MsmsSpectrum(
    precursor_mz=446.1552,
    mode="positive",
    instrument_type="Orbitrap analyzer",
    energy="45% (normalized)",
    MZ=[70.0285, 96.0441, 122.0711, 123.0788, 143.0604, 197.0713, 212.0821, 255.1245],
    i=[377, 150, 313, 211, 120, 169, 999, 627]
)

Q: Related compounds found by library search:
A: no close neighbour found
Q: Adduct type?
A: [M+H]+
Q: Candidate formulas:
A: C15H29F5NO4PS (+0.9 ppm), C20H18F3N7O2 (+1.2 ppm), C14H20F5N7O4 (-4.0 ppm); 108 CHNOPSFCl formulas within 5 ppm
Q: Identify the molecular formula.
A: C20H18F3N7O2
Q: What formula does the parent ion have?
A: C20H19F3N7O2+
Q: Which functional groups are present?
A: secondary amine, benzene ring, indole, pyrazole, pyrimidine, trifluoromethyl
Q: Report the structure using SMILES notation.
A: CNCc1cc(Oc2ccc3c(ccn3C(=O)Nc3cc(C(F)(F)F)n(C)n3)c2)ncn1
Q: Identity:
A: Acrizanib
